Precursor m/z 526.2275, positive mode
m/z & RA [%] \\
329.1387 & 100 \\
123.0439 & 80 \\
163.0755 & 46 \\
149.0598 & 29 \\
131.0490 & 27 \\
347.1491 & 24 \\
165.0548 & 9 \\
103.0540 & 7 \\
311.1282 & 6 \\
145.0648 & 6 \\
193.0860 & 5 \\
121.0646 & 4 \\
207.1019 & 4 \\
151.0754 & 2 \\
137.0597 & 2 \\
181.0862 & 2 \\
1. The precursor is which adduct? [M+NH4]+
2. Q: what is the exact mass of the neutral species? 508.1945
3. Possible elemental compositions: C17H27F3N10O3S (-0.7 ppm), C25H32O11 (-1.5 ppm), C21H28F4N4O6 (-1.6 ppm), C17H30ClF5N8S (+2.7 ppm); 183 CHNOPSFCl formulas within 5 ppm
4. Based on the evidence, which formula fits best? C25H32O11
5. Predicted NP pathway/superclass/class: Shikimates and Phenylpropanoids / Diarylheptanoids / Linear diarylheptanoids
6. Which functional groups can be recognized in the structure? ketone; phenol; alcohol; glycoside; benzene ring
7. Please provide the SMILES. C(C(=O)CCc1ccc(O)c(O)c1)C(CCc1ccc(O)c(O)c1)OC1OC(CO)C(O)C(O)C1O
8. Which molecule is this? Hirsutanonol5-O-glucoside
9. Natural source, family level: Betulaceae
10. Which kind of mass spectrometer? Orbitrap ID-X
11. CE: stepped or merged NCE 15/20/60
